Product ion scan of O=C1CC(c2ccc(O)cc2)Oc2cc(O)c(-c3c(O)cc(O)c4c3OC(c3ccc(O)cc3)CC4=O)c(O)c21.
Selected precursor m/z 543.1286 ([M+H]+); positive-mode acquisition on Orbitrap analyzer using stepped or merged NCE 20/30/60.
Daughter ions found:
x: [543.1282,423.0715,303.0139,289.0708,255.0136,237.0033,218.9929,193.0134,183.0293,165.0185,153.0183,147.0441]
intensity: [14,100,68,23,11,49,20,24,14,35,10,25]
ann: ["C30H23O10+","C22H15O9+","C14H7O8+","C15H13O6+",null,null,null,null,null,"C8H5O4+","C7H5O4+","C9H7O2+"]
